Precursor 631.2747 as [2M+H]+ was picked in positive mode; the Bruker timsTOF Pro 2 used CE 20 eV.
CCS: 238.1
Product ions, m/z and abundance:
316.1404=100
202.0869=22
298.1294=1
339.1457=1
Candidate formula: C15H17N5O3. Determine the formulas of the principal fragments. 316.1404 C15H18N5O3+, 202.0869 C12H12NO2+. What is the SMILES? CN(C(=O)C1CC1)c1ccccc1C(=O)NCc1n[nH]c(=O)[nH]1.
